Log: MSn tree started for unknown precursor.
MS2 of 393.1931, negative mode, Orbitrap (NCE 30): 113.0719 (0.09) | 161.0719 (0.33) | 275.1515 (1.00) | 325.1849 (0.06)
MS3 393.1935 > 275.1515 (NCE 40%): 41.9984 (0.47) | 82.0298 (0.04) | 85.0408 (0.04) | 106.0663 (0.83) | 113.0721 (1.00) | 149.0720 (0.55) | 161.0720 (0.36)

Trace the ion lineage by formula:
C22H25N4O3- -(C8H6O)-> C14H19N4O2-
Question: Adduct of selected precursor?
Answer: [M-H]-
Question: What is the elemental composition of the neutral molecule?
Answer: C22H26N4O3
Question: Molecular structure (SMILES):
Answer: O=C(CCNC(=O)C1CCCN1C(=O)Cc1ccccc1)NCc1cccnc1
